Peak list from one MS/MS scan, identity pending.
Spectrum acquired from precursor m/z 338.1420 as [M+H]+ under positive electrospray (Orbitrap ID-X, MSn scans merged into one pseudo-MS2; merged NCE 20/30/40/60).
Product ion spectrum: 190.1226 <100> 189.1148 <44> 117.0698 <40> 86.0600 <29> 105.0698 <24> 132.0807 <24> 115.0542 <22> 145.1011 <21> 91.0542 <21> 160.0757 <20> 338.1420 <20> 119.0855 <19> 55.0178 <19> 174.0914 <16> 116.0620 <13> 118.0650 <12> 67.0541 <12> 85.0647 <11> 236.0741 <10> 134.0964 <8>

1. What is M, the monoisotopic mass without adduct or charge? 337.1348
2. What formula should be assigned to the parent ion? C17H24NO4S+
3. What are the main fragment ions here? 190.1226 C12H16NO+; 189.1148 C12H15NO+; 117.0698 C9H9+; 105.0698 C8H9+; 86.0600 C4H8NO+
4. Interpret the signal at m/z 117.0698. C9H9+
5. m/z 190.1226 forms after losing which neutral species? C5H8O3S
6. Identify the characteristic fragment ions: 91.0542 = benzyl/tropylium
7. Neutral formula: C17H23NO4S
8. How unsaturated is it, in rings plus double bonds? 7
9. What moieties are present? amide; sulfone; benzene ring
10. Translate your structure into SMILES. C1COCCC1S(=O)(=O)C(C)C(=O)N1CCc2ccccc2C1
